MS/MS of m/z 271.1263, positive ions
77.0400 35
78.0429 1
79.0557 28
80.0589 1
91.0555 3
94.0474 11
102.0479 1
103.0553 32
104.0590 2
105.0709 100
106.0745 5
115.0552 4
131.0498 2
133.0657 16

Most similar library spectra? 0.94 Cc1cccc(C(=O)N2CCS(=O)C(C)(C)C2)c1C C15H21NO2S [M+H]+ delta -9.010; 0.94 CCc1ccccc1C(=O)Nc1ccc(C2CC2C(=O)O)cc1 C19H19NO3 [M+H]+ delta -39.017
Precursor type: [M+H]+
Exact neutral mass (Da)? 270.1180
Which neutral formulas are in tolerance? C10H17F3N2O3 (-0.4 ppm), C8H22N4O2S2 (+2.2 ppm), C13H16F2N2O2 (+3.8 ppm); 22 CHNOPSFCl formulas within 10 ppm
Give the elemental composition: C13H16F2N2O2
Molecular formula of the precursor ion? C13H17F2N2O2+
Peak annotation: 94.0474 C3H6F2N+
Write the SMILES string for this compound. NCC(F)(F)CNC(=O)C1CCOc2ccccc21
Instrument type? Bruker timsTOF Pro 2
CE: 60 eV
CCS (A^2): 160.5
